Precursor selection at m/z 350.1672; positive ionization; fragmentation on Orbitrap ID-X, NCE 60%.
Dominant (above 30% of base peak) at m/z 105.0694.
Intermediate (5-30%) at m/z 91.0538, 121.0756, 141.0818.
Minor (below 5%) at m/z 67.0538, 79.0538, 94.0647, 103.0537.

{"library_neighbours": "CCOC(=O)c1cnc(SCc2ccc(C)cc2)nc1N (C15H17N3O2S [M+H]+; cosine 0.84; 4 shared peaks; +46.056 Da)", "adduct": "[M+H]+", "candidate_formulas": "C18H21F2N3O2 (-0.7 ppm), C15H25ClF5N (+1.0 ppm), C13H27N5O2S2 (-2.0 ppm), C19H25FNO2P (-2.2 ppm), C12H27Cl2F2N5 (-3.5 ppm); 24 CHNOPSFCl formulas within 5 ppm", "formula": "C18H21F2N3O2", "groups": "amide; benzene ring", "smiles": "O=C(CCc1ccccc1)NCc1nc(C2CCC(F)(F)CC2)no1"}
